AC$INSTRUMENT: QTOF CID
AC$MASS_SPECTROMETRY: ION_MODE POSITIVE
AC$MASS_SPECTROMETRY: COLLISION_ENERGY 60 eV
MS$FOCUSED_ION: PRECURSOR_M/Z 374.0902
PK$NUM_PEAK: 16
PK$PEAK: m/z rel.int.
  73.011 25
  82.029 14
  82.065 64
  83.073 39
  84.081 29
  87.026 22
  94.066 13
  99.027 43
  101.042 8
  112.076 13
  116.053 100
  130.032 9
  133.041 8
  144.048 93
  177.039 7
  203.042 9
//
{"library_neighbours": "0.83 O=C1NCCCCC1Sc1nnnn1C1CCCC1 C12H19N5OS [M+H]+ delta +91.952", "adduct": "[M+H]+", "formula": "C14H14F3N5O2S", "fragments": "116.053 C5H10NS+, 99.027 C5H7S+, 82.065 C5H8N+", "rdbe": "9", "smiles": "O=C1NCCCCC1Sc1nnnn1-c1ccc(OC(F)(F)F)cc1", "name": "3-({1-[4-(trifluoromethoxy)phenyl]-1H-1,2,3,4-tetrazol-5-yl}sulfanyl)azepan-2-one"}
